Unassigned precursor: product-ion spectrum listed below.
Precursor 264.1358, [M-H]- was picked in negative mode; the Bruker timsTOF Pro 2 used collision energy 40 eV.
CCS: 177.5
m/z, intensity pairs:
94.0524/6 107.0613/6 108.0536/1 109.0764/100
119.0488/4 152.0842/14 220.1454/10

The [M-H]- assignment implies a neutral mass of 264.1358 + 1.0073 = 265.1431 Da.
10 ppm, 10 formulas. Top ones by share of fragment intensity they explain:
C13H19N3O3 +1.6 ppm, 100%
C10H20FN3O4 -2.7 ppm, 93%
C7H20N7O2P +5.5 ppm, 100%
Equal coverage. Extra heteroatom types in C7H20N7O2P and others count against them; C13H19N3O3 stands (+1.6 ppm, RDBE 6).
Interpreting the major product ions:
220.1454 C12H18N3O-, loss of carbon dioxide (CO2)
152.0842 C7H10N3O-, loss of C6H8O2
109.0764 C6H9N2-, loss of C7H9NO3
107.0613 C6H7N2-, loss of C7H11NO3
Which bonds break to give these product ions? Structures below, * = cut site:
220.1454 *C1(C)CCN(C(=O)c2c(C)nn(C)c2C)C1
152.0842 *N(*)C(=O)c1c(C)nn(C)c1C
109.0764 *c1c(C)nn(C)c1C
107.0613 *c1c(C)nn(C)c1C
The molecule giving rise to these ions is Cc1nn(C)c(C)c1C(=O)N1CCC(C)(C(=O)O)C1 (C13H19N3O3).
